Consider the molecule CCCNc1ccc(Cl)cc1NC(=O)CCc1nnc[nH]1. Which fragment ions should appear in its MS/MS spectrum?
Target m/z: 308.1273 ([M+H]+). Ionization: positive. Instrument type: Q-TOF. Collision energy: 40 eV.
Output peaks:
Strong (> 30 %): [124.0512 [C5H6N3O+] / 96.0562 [C4H6N3+]]
Medium (5–30 %): [248.0707 [C11H11ClN5+] / 221.0849 [C12H14ClN2+] / 179.0377 [C9H8ClN2+] / 166.0301 / 143.0372 [C6H8ClN2+] / 142.0298 [C9H4NO+]]
Weak (≤ 5 %): [290.1177 [C14H17ClN5+] / 193.0540 [C10H10ClN2+] / 185.0845 [C9H14ClN2+] / 153.0222 [C7H6ClN2+] / 108.0690]
